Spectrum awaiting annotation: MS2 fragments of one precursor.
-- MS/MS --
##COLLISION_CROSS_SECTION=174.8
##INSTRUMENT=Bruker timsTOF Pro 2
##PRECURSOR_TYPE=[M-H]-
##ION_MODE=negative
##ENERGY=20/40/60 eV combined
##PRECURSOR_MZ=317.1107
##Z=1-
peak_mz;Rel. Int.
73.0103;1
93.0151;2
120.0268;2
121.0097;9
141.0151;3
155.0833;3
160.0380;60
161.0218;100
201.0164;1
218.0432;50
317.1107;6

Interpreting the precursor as [M-H]- gives M = 317.1107 + 1.0073, i.e. 318.1180 Da.
Formula: C14H17F3N2O3, -3.6 ppm, RDBE 6 (one of 58 candidates at 10 ppm).
Product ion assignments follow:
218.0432 C9H7F3NO2-, loss of C5H9NO
161.0218 C7H4F3O-, loss of C7H12N2O2
121.0097 C7H2FO-, loss of C7H14F2N2O2
Answer: C14H17F3N2O3, FC(F)(F)c1cccc(OCC(=O)NC(=O)NC(C)(C)C)c1
